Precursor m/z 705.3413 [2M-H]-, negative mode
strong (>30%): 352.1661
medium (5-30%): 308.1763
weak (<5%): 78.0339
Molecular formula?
C20H23N3O3
Major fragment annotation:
352.1661 C20H22N3O3-; 308.1763 C19H22N3O-
In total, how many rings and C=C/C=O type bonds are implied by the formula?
11
Give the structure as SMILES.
C1CC(CNC(=O)c2ccc(C(=O)O)nc2)C(c2ccccc2)N(C)C1
Instrument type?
Bruker timsTOF Pro 2
CE:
stepped 20/40/60 eV
Collision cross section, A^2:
270.7
